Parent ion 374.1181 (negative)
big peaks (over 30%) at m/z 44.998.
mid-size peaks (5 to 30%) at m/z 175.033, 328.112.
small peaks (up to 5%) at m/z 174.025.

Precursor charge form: [M+HCOO]-. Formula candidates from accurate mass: C17H19N3O2S (+0.3 ppm), C14H23ClF3NS (+2.2 ppm), C11H22Cl2FN5O (+4.1 ppm); 27 CHNOPSFCl formulas within 5 ppm. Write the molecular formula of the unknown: C17H19N3O2S. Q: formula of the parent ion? C18H20N3O4S-. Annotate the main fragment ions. 328.112 C17H18N3O2S-. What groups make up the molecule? amide, methoxy, benzene ring, imidazole, thiazole. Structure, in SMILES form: COCCNC(=O)CCc1csc2nc(-c3ccccc3)cn12. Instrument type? Orbitrap ID-X. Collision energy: NCE 15/20/60 merged.
